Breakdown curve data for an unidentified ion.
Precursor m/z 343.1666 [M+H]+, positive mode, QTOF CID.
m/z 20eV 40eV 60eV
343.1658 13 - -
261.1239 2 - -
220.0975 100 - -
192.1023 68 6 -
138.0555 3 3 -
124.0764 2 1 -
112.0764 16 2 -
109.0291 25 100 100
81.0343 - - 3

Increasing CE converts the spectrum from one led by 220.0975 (C12H14NO3+) to one led by 109.0291 (C6H5O2+).
fragments: 220.0975 C12H14NO3+; 192.1023 C11H14NO2+; 112.0764 C6H10NO+; 109.0291 C6H5O2+
formula: C19H22N2O4
name: N-(2-methoxyphenyl)-1-(3-methylfuran-2-carbonyl)piperidine-4-carboxamide
smiles: COc1ccccc1NC(=O)C1CCN(C(=O)c2occc2C)CC1
